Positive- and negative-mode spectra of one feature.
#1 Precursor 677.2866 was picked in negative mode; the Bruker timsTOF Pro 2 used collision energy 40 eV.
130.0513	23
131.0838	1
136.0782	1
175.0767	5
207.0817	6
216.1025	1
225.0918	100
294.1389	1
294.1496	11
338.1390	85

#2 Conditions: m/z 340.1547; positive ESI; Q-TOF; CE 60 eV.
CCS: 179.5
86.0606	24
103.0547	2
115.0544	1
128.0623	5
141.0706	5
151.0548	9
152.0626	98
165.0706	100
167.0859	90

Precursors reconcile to 339.1469 from 677.2866 as [2M-H]-, 339.1474 from 340.1547 as [M+H]+.
What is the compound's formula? C20H21NO4. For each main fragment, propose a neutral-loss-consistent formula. from the [M+H]+ precursor, 167.0859 C13H11+; 165.0706 C13H9+; 86.0606 C4H8NO+. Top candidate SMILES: O=C(O)C1COCCN1C(=O)CC(c1ccccc1)c1ccccc1.
